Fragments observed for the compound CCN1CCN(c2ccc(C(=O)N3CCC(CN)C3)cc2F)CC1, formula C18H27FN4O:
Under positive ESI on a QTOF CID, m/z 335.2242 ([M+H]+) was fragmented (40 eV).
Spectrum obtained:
# large
164.051 / 235.125
# medium
99.093 / 123.025 / 264.151
# small
178.091 / 192.107 / 207.094 / 276.152 / 304.171
CCS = 194.9
